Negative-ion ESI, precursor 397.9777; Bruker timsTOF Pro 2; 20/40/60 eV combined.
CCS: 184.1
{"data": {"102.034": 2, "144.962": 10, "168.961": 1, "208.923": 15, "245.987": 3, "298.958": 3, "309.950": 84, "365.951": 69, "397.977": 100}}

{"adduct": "[M-H]-", "neutral_mass": "398.9847", "candidate_formulas": "C15H11Cl2N3O4S (+0.6 ppm), C19H5ClF3N3S (+1.2 ppm), C16H7Cl2N7S (-2.7 ppm), C10H5ClF3N5O7 (+5.1 ppm), C14H11ClF4NO2PS (-5.8 ppm); 198 CHNOPSFCl formulas within 10 ppm", "formula": "C15H11Cl2N3O4S", "smiles": "COC(=O)c1n[nH]c2ccc(NS(=O)(=O)c3ccc(Cl)c(Cl)c3)cc12", "name": "methyl 5-(3,4-dichlorobenzenesulfonamido)-1H-indazole-3-carboxylate"}
